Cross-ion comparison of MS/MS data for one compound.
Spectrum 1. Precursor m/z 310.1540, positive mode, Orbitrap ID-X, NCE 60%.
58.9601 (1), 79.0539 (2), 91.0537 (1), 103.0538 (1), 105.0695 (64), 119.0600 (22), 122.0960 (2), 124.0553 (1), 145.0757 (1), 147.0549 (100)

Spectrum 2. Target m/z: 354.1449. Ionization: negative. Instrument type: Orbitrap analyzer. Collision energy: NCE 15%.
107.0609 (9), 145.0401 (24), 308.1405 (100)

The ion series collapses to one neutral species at 309.1467 from 310.1540 as [M+H]+; 309.1467 from 354.1449 as [M+HCOO]-.
1. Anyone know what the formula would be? C18H19N3O2
2. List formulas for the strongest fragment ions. from the [M+H]+ precursor, 147.0549 C8H7N2O+, 119.0600 C7H7N2+, 105.0695 C8H9+
3. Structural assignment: O=C(CC1Nc2ccccc2NC1=O)NCCc1ccccc1
